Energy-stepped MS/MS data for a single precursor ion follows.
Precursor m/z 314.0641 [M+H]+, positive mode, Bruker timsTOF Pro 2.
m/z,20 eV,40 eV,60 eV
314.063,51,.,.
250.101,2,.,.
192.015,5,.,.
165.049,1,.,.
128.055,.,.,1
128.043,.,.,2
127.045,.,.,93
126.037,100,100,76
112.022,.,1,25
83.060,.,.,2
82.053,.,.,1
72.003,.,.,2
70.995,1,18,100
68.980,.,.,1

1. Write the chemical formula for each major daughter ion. 127.045 C6H9NS+, 126.037 C6H8NS+, 112.022 C5H6NS+
2. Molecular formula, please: C12H15N3O3S2
3. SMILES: CCc1nc(CS(=O)(=O)Cc2noc(C3CC3)n2)cs1
